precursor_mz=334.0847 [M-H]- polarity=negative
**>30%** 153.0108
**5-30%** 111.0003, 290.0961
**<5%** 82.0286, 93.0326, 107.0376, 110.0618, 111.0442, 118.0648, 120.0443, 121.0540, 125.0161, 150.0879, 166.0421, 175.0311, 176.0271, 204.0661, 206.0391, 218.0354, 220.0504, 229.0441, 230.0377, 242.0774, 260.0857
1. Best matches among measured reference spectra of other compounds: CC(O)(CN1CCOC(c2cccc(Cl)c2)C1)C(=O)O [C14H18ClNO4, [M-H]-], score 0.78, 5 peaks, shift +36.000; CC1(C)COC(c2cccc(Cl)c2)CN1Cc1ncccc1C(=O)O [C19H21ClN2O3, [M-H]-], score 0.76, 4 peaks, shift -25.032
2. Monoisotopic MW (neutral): 335.0924
3. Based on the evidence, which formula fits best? C17H18ClNO4
4. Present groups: carboxylic acid; tertiary amine; benzene ring; morpholine; furan; aryl chloride
5. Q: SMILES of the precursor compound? CC(c1ccc(C(=O)O)o1)N1CCOC(c2ccc(Cl)cc2)C1
6. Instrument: Bruker timsTOF Pro 2
7. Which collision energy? 40 eV
8. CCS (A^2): 206.3
